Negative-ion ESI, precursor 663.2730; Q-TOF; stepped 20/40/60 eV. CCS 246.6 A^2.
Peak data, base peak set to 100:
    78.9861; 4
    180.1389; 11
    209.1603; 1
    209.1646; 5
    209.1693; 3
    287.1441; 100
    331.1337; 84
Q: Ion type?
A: [2M-H]-
Q: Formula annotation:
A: C14H24N2O5S
Q: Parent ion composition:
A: C28H47N4O10S2-
Q: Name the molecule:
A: 1-[(1-methanesulfonylpiperidin-4-yl)carbamoyl]cyclohexane-1-carboxylic acid
Q: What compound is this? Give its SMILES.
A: CS(=O)(=O)N1CCC(NC(=O)C2(C(=O)O)CCCCC2)CC1
